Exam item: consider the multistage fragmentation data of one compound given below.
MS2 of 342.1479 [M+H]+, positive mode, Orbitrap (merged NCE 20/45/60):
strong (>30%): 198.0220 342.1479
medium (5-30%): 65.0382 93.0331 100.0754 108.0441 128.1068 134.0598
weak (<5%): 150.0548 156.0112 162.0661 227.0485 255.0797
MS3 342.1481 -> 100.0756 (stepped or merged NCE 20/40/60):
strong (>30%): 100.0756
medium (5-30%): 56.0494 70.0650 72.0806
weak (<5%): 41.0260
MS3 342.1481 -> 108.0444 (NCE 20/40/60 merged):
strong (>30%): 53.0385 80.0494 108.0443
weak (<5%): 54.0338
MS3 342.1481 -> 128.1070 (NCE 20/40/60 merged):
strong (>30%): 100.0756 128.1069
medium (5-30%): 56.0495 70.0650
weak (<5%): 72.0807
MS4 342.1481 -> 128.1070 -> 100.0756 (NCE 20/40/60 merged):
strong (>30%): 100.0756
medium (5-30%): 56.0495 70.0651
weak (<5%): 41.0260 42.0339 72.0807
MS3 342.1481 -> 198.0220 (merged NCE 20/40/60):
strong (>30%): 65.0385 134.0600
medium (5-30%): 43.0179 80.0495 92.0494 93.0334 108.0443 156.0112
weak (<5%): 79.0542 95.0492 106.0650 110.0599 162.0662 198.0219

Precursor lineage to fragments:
C15H24N3O4S+ -(C10H14N2O3S)-> C5H10NO+
C15H24N3O4S+ -(C8H10N2O3S)-> C7H14NO+ -(C2H4)-> C5H10NO+
C15H24N3O4S+ -(C7H16N2O)-> C8H8NO3S+
Q: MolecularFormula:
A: C15H23N3O4S
Q: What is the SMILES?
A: N(C(C)=O)c1ccc(S(=O)(=O)NCCCN2CCOCC2)cc1
